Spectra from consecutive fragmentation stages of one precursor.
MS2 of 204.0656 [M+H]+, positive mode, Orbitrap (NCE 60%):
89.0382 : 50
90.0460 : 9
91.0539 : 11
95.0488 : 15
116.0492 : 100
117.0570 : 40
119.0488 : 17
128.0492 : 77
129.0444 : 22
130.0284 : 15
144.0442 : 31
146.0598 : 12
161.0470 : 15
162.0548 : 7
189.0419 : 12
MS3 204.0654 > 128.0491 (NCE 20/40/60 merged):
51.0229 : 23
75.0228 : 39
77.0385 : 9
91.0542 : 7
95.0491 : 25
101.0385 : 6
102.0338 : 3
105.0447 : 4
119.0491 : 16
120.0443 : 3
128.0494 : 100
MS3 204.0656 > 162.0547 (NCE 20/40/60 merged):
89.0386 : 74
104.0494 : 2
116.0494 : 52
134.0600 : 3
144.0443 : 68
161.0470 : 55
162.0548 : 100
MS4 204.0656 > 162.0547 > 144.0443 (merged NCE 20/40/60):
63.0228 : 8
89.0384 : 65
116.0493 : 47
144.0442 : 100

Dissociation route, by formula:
C11H10NO3+ -(C2H4O3)-> C9H6N+
C11H10NO3+ -(C2H2O)-> C9H8NO2+ -(H2O)-> C9H6NO+
{"formula": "C11H9NO3", "class": "Quinolines and derivatives", "smiles": "c12ccccc1c(C(=O)O)cc(OC)n2"}
